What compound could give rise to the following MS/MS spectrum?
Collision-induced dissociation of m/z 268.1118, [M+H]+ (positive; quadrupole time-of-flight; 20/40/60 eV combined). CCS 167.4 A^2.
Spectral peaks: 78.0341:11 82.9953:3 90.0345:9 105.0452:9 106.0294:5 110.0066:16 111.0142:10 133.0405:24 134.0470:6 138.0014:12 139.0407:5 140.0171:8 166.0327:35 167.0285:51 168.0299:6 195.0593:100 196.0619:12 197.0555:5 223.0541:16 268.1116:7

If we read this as [M+H]+, the neutral should be 268.1118 - 1.0073 = 267.1045 Da.
Tolerance 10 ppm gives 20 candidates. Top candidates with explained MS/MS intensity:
C12H17N3O2S +1.4 ppm, 90%
C11H19ClFNO3 +2.9 ppm, 34%
C10H19FNO4P +3.6 ppm, 35%
C7H18ClN7S +4.6 ppm, 77%
C12H14FN3O3 +9.7 ppm, 17%
Selected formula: C12H17N3O2S (error +1.4 ppm, RDBE 6).
How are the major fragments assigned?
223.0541 C10H11N2O2S+, loss of dimethylamine or ethylamine (C2H7N)
195.0593 C9H11N2OS+, loss of C3H7NO
167.0285 C7H7N2OS+, loss of C5H11NO
166.0327 C8H8NOS+, loss of C4H10N2O
138.0014 C6H4NOS+, loss of C6H14N2O
133.0405 C7H5N2O+, loss of C5H13NOS
110.0066 C5H4NS+, loss of C7H14N2O2
Hence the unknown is CCSc1ccc(C(=O)NCC(=O)N(C)C)cn1, corresponding to C12H17N3O2S.
